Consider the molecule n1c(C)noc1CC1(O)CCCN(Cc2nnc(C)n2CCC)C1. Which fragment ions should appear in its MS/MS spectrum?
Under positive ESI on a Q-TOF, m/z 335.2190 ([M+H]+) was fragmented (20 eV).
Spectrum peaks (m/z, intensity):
strong (>30%): 335.219 [C16H27N6O2+] 210.124 [C10H16N3O2+]
medium (5-30%): 317.207 [C16H25N6O+] 126.103 [C6H12N3+]
weak (<5%): 192.114 [C10H14N3O+] 112.076 [C6H10NO+]
Ion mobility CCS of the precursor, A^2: 181.0
